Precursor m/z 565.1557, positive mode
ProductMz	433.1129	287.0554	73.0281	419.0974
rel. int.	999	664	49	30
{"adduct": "[M+H]+", "formula": "C26H28O14", "class": "Flavonoid glycosides", "np_class": "Shikimates and Phenylpropanoids / Flavonoids", "smiles": "CC1OC(Oc2cc(O)c3c(=O)c(OC4OCC(O)C(O)C4O)c(-c4ccc(O)cc4)oc3c2)C(O)C(O)C1O", "name": "Kaenpferol 3-xyloside 7-rhamnoside", "reported_from": "Vicia faba, Lotus tenuis, Lotus hirsutus, among others", "instrument": "Orbitrap ID-X", "collision_energy": "NCE 15%"}
